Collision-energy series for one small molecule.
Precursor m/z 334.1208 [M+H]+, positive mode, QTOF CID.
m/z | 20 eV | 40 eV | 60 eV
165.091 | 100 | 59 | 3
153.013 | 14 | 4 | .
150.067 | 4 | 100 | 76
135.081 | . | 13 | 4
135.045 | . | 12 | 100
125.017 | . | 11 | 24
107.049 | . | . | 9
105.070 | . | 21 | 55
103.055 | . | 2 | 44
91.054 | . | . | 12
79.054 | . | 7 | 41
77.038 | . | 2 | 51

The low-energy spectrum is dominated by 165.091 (C10H13O2+), the high-energy spectrum by 135.045 (C8H7O2+).
1. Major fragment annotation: 165.091 C10H13O2+, 153.013 C6H5N2OS+, 135.081 C9H11O+, 135.045 C8H7O2+, 125.017 C5H5N2S+, 105.070 C8H9+, 103.055 C8H7+, 91.054 C7H7+
2. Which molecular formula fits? C16H19N3O3S
3. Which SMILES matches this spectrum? COc1ccc(OC)c(C(C)NC(=O)CSc2ncccn2)c1
